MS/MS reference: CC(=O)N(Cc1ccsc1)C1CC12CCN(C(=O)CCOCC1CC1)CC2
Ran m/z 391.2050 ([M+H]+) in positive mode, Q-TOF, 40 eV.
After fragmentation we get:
93.0701   2 | 97.0109   100 | 99.0071   6 | 108.0810   6 | 110.0969   5 | 126.0375   14 | 151.0585   2 | 167.1185   3 | 168.0476   3 | 182.1181   3 | 265.1375   6 | 295.1463   3 | 319.1482   5
